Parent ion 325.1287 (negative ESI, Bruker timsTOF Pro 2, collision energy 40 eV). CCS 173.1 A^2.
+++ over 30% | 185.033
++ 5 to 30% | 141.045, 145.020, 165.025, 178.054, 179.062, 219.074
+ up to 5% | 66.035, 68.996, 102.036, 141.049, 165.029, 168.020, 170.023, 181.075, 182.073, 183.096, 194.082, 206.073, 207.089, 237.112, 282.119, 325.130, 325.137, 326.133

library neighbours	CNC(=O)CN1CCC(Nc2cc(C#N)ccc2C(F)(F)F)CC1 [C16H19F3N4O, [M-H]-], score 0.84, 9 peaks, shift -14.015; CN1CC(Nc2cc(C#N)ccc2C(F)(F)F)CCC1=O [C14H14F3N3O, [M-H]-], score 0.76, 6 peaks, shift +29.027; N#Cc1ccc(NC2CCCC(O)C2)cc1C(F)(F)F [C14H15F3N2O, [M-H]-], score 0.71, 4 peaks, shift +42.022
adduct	[M-H]-
candidate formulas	C15H17F3N4O (+1.6 ppm), C18H16F2N4 (+5.1 ppm), C11H24FN4O2PS (+5.6 ppm), C14H19FN4O4 (-9.4 ppm); 48 CHNOPSFCl formulas within 10 ppm
formula	C15H17F3N4O
groups	amide, tertiary amine, aniline nitrogen, nitrile, benzene ring, piperidine, trifluoromethyl
smiles	N#Cc1ccc(C(F)(F)F)c(NC2CCN(CC(N)=O)CC2)c1
name	2-(4-{[5-cyano-2-(trifluoromethyl)phenyl]amino}piperidin-1-yl)acetamide
